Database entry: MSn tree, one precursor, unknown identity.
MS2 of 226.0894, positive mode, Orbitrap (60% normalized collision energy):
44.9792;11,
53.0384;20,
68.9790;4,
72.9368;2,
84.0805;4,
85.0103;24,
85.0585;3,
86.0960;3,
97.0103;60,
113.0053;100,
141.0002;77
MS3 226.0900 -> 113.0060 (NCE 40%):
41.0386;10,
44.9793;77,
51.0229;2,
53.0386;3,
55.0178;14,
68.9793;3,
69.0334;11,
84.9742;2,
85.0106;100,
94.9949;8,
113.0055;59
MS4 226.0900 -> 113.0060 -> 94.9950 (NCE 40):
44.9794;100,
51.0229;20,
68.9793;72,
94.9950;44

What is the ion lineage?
C11H16NO2S+ -(C6H11NO)-> C5H5OS+ -(H2O)-> C5H3S+
Which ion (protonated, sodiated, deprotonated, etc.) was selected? [M+H]+
Formula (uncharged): C11H15NO2S
Can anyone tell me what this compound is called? 5-(piperidin-1-ylmethyl)thiophene-2-carboxylic acid
Predicted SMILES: O=C(O)c1ccc(CN2CCCCC2)s1
